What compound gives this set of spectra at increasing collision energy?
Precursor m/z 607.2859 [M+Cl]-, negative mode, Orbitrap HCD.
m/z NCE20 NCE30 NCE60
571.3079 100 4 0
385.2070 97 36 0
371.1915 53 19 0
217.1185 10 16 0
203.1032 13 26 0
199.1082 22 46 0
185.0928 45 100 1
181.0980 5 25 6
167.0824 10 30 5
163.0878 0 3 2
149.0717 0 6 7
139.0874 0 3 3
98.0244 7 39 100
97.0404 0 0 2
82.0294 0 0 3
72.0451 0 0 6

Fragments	571.3079 C25H43N6O9-
Formula	C25H44N6O9
Np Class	Amino acids and Peptides / Oligopeptides
Name	Desferrioxamine X1
Smiles	O=C1CCC(=O)N(O)CCCCCNC(=O)CCC(=O)N(O)CCCCNC(=O)CCC(=O)N(O)CCCCN1
Reported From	Streptomyces olivaceus
